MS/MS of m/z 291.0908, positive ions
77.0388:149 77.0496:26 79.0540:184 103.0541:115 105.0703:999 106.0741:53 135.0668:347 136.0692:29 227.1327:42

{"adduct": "[M+H]+", "neutral_mass": "290.0837", "candidate_formulas": "C13H14N4O2S (-0.8 ppm), C8H17F2N2O5P (-2.7 ppm), C12H18O6S (+3.8 ppm), C11H21Cl2FO3 (-5.7 ppm), C10H15ClF4N2O (+9.0 ppm); 49 CHNOPSFCl formulas within 10 ppm", "formula": "C13H14N4O2S", "fragments": "105.0703 C8H9+; 103.0541 C8H7+; 79.0540 C6H7+; 77.0388 C6H5+", "smiles": "c1(C#N)c(C)n[nH]c1NS(=O)(=O)Cc1cccc(C)c1", "instrument": "Bruker timsTOF Pro 2", "collision_energy": "20/40/60 eV combined", "ccs": "162.8"}
